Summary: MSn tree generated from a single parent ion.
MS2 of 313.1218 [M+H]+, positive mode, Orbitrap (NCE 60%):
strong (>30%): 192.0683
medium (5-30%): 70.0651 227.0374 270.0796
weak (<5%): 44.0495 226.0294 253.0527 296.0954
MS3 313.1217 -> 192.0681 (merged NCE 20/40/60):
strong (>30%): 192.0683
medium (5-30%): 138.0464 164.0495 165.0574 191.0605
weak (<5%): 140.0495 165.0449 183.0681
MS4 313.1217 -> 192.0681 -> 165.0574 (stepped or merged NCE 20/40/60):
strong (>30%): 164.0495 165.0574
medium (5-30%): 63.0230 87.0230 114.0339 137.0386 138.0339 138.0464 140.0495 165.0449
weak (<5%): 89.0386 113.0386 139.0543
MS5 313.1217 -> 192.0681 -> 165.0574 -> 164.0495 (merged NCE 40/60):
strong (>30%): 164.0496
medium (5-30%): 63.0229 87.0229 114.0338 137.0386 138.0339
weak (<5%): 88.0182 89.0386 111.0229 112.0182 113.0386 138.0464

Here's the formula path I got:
C17H18ClN4+ -(C4H10ClN2)-> C13H8N2+ -(CHN)-> C12H7N+ -(H)-> C12H6N+
- Predicted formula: C17H17ClN4
- Structure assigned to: N-Desmethylclozapine
- Candidate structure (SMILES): Clc1ccc2c(c1)N=C(N1CCNCC1)c1ccccc1N2
